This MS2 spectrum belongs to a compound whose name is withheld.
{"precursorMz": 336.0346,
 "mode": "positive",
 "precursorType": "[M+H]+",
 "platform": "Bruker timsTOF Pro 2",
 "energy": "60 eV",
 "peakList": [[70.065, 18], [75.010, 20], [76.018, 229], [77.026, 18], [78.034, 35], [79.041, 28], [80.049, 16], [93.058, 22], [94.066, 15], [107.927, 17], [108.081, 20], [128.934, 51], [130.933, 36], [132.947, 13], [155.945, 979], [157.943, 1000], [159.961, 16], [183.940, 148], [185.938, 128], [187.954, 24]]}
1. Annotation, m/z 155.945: C5H3BrN+
2. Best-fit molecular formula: C14H14BrN3O2
3. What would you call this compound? 3-bromo-5-[2-(3-methyl-1,2-oxazol-5-yl)pyrrolidine-1-carbonyl]pyridine
4. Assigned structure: C1CC(c2cc(C)no2)N(C(=O)c2cncc(Br)c2)C1
